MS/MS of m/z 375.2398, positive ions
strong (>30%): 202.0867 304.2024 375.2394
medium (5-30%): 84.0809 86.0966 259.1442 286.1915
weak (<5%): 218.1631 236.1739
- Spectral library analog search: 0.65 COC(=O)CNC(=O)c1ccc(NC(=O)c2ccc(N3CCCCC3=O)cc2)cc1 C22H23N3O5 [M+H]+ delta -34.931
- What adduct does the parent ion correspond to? [M+NH4]+
- Neutral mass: 357.2052
- Which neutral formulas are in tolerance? C13H27N9OS (+0.1 ppm), C20H27N3O3 (+2.1 ppm), C19H32ClNO3 (-3.1 ppm), C12H31N5O5S (+3.9 ppm), C13H24FN9O2 (+6.4 ppm); 40 CHNOPSFCl formulas within 10 ppm
- Proposed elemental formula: C20H27N3O3
- Major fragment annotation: 304.2024 C17H26N3O2+, 286.1915 C17H24N3O+, 259.1442 C15H19N2O2+, 202.0867 C12H12NO2+, 86.0966 C5H12N+
- Are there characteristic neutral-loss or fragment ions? 84.0809 = tetrahydropyridinium (piperidine type)
- Annotated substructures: amide; benzene ring; piperidine
- Propose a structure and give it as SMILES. CC(=O)NCC1CCN(C(=O)c2ccccc2N(C)C(=O)C2CC2)CC1
- Instrument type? Bruker timsTOF Pro 2
- CE: 20 eV
- Collision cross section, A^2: 188.8
